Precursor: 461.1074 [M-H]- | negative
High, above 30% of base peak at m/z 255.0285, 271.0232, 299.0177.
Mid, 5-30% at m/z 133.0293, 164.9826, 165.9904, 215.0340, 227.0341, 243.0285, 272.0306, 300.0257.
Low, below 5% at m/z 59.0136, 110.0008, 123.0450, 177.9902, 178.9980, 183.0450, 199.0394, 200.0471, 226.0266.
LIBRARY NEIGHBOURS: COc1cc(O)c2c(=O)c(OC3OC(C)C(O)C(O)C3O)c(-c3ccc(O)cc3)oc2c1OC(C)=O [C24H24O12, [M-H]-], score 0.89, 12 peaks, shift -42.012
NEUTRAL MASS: 462.1162
FORMULA: C22H22O11
FRAGMENTS: 300.0257 C15H8O7-; 299.0177 C15H7O7-; 271.0232 C14H7O6-; 255.0285 C14H7O5-; 243.0285 C13H7O5-
DIAGNOSTIC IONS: 59.0136 = acetate or sugar cross-ring ion
SMILES: COc1cc(O)c2c(=O)c(OC3OC(C)C(O)C(O)C3O)c(-c3ccc(O)cc3)oc2c1O
INSTRUMENT: Orbitrap ID-X
COLLISION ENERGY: 60% (normalized)
